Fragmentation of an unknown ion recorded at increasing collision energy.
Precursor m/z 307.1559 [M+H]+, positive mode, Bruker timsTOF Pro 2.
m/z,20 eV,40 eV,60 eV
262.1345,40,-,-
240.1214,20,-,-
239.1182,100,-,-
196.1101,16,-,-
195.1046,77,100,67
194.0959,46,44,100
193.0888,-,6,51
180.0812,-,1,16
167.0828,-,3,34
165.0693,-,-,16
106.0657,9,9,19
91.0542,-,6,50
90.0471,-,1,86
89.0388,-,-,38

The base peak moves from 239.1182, C15H15N2O+, at the lowest energy to 194.0959, C14H12N+, at the highest.
fragments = 262.1345 C17H16N3+; 239.1182 C15H15N2O+; 195.1046 C14H13N+; 194.0959 C14H12N+; 193.0888 C14H11N+; 180.0812 C13H10N+; 165.0693 C13H9+; 106.0657 C7H8N+
formula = C18H18N4O
smiles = c1cnn(Cc2cccc(NC(C(N)=O)c3ccccc3)c2)c1
